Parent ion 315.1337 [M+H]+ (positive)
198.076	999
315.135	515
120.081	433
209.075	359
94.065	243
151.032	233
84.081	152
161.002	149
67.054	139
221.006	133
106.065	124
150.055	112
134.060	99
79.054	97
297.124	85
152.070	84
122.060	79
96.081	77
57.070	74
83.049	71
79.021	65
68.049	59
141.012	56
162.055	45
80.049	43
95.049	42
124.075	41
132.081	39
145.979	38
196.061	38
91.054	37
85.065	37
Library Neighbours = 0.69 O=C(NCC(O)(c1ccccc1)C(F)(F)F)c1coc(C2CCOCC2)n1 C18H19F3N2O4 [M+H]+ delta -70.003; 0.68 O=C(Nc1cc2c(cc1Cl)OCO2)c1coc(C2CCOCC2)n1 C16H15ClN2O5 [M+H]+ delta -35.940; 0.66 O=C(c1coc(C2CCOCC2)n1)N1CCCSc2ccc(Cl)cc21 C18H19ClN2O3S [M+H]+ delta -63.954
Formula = C17H18N2O4
Fragments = 150.055 C8H8NO2+; 120.081 C8H10N+; 106.065 C7H8N+; 94.065 C6H8N+; 67.054 C5H7+
Groups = amide, benzene ring
Smiles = O=C(Nc1ccc2c(c1)COC2)c1coc(C2CCOCC2)n1
Instrument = Orbitrap ID-X
Collision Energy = merged NCE 20/30/60
